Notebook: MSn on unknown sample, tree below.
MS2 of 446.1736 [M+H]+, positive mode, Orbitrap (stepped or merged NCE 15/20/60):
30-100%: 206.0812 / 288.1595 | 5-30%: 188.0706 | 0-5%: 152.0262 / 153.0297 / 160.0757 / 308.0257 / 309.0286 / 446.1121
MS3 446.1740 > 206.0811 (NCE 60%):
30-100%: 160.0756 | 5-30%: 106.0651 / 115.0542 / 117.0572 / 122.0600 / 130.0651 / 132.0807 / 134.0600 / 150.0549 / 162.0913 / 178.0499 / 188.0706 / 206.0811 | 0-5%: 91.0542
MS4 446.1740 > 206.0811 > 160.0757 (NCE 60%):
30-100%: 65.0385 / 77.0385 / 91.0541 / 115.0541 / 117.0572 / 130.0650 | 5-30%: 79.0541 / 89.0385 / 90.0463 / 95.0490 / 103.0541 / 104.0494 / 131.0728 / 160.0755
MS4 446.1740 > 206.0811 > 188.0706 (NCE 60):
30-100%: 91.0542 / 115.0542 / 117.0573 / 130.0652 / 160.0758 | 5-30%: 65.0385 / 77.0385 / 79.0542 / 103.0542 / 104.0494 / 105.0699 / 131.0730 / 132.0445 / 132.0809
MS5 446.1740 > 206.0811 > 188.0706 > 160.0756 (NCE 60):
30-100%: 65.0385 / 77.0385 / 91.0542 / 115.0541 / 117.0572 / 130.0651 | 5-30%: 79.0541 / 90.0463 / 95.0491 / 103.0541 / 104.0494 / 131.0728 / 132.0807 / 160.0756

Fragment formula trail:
C24H29ClNO5+ -(C13H17ClO2)-> C11H12NO3+ -(CH2O2)-> C10H10NO+
C24H29ClNO5+ -(C13H17ClO2)-> C11H12NO3+ -(H2O)-> C11H10NO2+ -(CO)-> C10H10NO+
FORMULA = C24H28ClNO5
SMILES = O=C1CCCC2=C1C(c1cc(Cl)c(O)c(OC)c1)C(C(=O)OC1CCCCC1)=C(C)N2
